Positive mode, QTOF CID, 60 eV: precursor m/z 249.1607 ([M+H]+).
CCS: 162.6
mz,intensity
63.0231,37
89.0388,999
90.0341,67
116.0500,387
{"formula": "C14H20N2O2", "smiles": "COc1cc(C#N)ccc1CNC(CO)C(C)C", "name": "4-({[(2S)-1-hydroxy-3-methylbutan-2-yl]amino}methyl)-3-methoxybenzonitrile"}
